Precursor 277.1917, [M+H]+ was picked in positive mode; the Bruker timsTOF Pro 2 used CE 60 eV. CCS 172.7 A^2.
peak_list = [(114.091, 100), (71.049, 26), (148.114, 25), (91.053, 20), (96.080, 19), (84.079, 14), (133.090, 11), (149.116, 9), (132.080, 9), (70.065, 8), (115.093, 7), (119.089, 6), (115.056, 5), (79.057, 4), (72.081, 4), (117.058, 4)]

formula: C16H24N2O2
smiles: CC(C)c1cccc(NC(=O)CN2CCC(O)CC2)c1
